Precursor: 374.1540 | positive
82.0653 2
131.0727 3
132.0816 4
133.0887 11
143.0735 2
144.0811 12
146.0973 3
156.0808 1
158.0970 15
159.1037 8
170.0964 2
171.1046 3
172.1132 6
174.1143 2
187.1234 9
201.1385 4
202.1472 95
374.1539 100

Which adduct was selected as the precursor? [M+H]+
Elemental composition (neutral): C19H23N3O3S
Peak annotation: 202.1472 C13H18N2+, 201.1385 C13H17N2+, 187.1234 C12H15N2+, 172.1132 C12H14N+, 158.0970 C11H12N+, 144.0811 C10H10N+, 133.0887 C9H11N+, 132.0816 C9H10N+
SMILES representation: COc1ccc(S(=O)(=O)N2c3ccc(C)cc3C3CN(C)CCC32)cn1
Which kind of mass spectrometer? Bruker timsTOF Pro 2
Energy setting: 20/40/60 eV combined
Collision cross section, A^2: 187.4
